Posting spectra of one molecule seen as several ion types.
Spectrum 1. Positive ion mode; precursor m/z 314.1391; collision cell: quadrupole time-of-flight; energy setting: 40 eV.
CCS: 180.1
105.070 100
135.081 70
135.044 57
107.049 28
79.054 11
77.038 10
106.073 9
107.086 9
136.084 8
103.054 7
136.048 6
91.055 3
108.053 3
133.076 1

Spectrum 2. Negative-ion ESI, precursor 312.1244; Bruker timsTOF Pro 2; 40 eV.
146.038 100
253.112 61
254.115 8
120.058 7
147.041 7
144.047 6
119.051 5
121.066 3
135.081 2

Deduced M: 313.1318 from 314.1391 as [M+H]+; 313.1317 from 312.1244 as [M-H]-.
Q: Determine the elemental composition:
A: C18H19NO4
Q: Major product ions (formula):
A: from the [M+H]+ precursor, 135.081 C9H11O+, 135.044 C8H7O2+, 107.049 C7H7O+, 105.070 C8H9+, 79.054 C6H7+
Q: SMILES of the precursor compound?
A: COc1ccc(C)cc1CC(=O)NCc1ccc(C(=O)O)cc1
Q: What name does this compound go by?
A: 4-{[2-(2-methoxy-5-methylphenyl)acetamido]methyl}benzoic acid
